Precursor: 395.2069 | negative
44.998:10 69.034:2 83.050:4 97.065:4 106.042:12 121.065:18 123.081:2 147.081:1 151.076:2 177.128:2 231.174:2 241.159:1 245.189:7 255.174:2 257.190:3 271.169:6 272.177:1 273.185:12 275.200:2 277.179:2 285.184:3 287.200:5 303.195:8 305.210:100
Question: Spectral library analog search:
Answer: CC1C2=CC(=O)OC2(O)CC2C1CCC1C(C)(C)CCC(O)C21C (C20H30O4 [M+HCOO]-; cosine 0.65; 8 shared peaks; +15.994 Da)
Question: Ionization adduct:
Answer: [M+HCOO]-
Question: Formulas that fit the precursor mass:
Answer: C14H23FN10 (-1.2 ppm), C20H30O5 (-1.8 ppm), C16H26F4N4 (-1.9 ppm); 11 CHNOPSFCl formulas within 5 ppm
Question: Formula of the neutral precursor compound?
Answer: C20H30O5
Question: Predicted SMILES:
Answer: CC1C2=CC(=O)OC2(O)CC2C1C(O)CC1C(C)(CO)CCCC21C
Question: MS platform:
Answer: Orbitrap ID-X
Question: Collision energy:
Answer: NCE 60
